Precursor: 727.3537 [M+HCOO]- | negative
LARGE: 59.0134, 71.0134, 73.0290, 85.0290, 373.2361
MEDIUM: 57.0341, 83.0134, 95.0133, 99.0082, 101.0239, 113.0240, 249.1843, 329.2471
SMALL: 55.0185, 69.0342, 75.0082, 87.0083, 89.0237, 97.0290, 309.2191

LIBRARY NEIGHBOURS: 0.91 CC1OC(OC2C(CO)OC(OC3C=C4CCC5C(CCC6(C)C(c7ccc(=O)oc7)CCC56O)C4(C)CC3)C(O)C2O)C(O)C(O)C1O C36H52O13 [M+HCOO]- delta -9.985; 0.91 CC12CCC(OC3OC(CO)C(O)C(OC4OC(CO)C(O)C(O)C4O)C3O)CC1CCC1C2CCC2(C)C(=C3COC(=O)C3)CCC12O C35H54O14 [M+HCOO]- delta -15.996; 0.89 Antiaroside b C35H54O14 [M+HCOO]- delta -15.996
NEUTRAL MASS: 682.3564
FORMULA: C35H54O13
PRECURSOR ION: C36H55O15-
NP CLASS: Terpenoids > Steroids
SMILES: CC1OC(OC2CCC3(C)C(CCC4C3CCC3(C)C(C5=CC(=O)OC5)CCC43O)C2)C(OC2OC(CO)C(O)C(O)C2O)C(O)C1O
REPORTED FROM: Digitalis lanata
INSTRUMENT: Orbitrap ID-X
COLLISION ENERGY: NCE 60
